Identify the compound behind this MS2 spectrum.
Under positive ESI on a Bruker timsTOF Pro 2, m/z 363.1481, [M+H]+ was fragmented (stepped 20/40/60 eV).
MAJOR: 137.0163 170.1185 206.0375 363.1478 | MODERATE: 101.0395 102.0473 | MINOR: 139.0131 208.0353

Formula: C19H23ClN2O3
Smiles: c1(-c2ccc(Cl)cc2)oc(CN2C(C)CCC(C(=O)O)C2C)nc1C
